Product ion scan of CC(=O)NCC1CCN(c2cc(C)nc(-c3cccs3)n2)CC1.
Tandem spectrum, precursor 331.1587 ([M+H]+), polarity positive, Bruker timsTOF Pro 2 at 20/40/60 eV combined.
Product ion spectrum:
110.006 = 5 | 175.033 = 8 | 176.040 = 9 | 192.059 = 5 | 204.059 = 13 | 216.060 = 3 | 218.075 = 4 | 230.075 = 3 | 244.091 = 3 | 258.106 = 4 | 272.122 = 13 | 289.148 = 6 | 331.159 = 100
Collision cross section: 182.8
